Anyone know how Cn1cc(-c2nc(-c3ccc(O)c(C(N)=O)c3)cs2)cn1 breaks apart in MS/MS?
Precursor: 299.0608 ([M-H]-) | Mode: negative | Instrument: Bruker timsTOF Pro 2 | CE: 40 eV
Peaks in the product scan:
[174.0023]=100
[149.0071]=96
[147.9989]=45
[281.0504]=23
[172.9947]=20
[256.0555]=13
[117.0345]=4
[299.0617]=3
